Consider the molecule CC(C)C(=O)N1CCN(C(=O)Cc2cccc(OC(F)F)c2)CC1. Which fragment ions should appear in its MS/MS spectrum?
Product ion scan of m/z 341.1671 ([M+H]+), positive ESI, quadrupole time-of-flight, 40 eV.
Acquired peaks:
s, above 30% of base peak	87.0918 [C4H11N2+], 157.0465 [C8H7F2O+]
m, 5-30%	109.0451 [C7H6F+], 132.0810 [C9H10N+], 139.1232 [C8H15N2+], 160.0761 [C10H10NO+], 204.1023 [C12H14NO2+], 273.1603 [C16H21N2O2+]
CCS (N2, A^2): 174.0
